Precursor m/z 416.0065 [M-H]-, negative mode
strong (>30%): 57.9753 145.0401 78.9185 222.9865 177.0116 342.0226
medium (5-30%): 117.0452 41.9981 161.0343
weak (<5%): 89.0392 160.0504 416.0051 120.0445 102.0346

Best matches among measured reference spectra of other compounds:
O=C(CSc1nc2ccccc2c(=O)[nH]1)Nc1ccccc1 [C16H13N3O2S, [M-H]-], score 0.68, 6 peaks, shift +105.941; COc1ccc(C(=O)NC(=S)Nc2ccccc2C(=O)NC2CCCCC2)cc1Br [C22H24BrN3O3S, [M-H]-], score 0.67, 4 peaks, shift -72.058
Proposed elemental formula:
C18H16BrN3O2S
Composition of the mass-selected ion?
C18H15BrN3O2S-
Major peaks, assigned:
177.0116 C8H5N2OS-, 78.9185 Br-, 41.9981 CNO-
Key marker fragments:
78.9185 = bromide; 41.9981 = cyanate
Structural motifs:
amide; benzene ring; aryl bromide
Structure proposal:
Cc1cc(Br)cc(C)c1NC(=O)Cn1nc(-c2ccccc2)oc1=S
Which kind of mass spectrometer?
Orbitrap ID-X, MSn scans merged into one pseudo-MS2
Energy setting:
merged NCE 20/30/40/60
